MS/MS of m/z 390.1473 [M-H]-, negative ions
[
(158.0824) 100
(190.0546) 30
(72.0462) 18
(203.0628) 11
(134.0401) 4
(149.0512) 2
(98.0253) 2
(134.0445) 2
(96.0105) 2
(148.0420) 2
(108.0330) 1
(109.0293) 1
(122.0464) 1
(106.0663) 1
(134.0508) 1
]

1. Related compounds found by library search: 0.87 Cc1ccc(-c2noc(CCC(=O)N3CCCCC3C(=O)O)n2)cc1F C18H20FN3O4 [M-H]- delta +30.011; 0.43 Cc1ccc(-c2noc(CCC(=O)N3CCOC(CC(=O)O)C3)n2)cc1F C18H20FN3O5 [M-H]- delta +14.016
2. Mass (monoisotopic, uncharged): 391.1543
3. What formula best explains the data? C19H22FN3O5
4. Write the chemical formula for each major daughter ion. 203.0628 C11H8FN2O-; 158.0824 C7H12NO3-; 72.0462 C3H6NO-
5. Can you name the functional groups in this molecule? carboxylic acid, amide, benzene ring, aryl fluoride
6. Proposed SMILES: Cc1ccc(-c2noc(CCC(=O)N(CC(=O)O)C3CCOCC3)n2)cc1F
7. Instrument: Bruker timsTOF Pro 2
8. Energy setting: 60 eV
9. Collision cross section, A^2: 205.3
